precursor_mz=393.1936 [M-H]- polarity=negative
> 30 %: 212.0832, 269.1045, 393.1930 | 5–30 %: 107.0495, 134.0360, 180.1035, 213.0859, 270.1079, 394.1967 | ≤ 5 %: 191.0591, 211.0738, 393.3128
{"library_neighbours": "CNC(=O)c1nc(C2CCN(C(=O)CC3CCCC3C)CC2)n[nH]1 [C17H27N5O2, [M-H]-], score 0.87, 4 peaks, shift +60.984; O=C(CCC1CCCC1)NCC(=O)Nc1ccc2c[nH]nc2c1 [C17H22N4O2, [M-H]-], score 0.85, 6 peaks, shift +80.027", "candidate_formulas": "C22H26N4O3 (+1.0 ppm), C17H29F3N4OS (-1.4 ppm), C16H28F2N4O5 (-4.8 ppm), C14H31ClN8OS (-5.4 ppm); 71 CHNOPSFCl formulas within 10 ppm", "formula": "C22H26N4O3", "fragments": "269.1045 C14H13N4O2-, 212.0832 C12H10N3O-, 191.0591 C8H7N4O2-, 180.1035 C10H14NO2-, 134.0360 C6H4N3O-, 107.0495 C7H7O-", "smiles": "O=C(CCC1CCCC1)NCC(=O)Nc1ccc(NC(=O)c2ccccc2)nc1", "instrument": "Bruker timsTOF Pro 2", "collision_energy": "20/40/60 eV combined", "ccs": "214.5"}
